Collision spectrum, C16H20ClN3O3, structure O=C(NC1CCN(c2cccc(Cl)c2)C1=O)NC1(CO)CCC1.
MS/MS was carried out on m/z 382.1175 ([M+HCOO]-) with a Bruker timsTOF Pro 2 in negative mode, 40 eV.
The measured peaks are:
#mz|Abund|ion
123.0927|247|C7H11N2-
126.0116|491|C6H5ClN-
126.0560|207|C6H8NO2-
169.0989|123|C8H13N2O2-
179.0381|102|C9H8ClN2-
209.0495|118|C10H10ClN2O-
209.0918|138|C10H13N2O3-
235.0280|295|C11H8ClN2O2-
245.0478|124|
262.1113|108|C14H17ClN3-
291.0921|122|C15H16ClN2O2-
336.1122|999|C16H19ClN3O3-
CCS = 194.1
